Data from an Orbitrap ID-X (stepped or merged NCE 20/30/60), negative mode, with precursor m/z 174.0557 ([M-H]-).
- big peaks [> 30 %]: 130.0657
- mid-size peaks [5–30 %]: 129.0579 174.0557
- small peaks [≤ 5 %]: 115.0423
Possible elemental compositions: C10H9NO2 (-2.0 ppm), C5H10ClN5 (+2.9 ppm). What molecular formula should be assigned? C10H9NO2. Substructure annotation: carboxylic acid, benzene ring, indole. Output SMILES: Cc1cccc2[nH]c(C(=O)O)cc12. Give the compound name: 4-Methyl-1H-indole-2-carboxylic acid.
